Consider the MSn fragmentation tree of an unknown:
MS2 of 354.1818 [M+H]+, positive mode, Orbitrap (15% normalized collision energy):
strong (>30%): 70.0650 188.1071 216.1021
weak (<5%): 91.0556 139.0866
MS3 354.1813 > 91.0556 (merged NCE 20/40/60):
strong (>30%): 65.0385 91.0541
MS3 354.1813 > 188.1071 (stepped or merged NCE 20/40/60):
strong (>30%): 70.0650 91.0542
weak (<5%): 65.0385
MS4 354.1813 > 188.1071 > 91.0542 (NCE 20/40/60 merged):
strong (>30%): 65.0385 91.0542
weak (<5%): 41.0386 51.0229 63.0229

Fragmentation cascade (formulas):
C20H24N3O3+ -(C8H10N2O2)-> C12H14NO+ -(C5H7NO)-> C7H7+
Formula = C20H23N3O3
Smiles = COc1ccc(N(C)C(=O)C2CCCN2C(=O)Cc2ccccc2)cn1
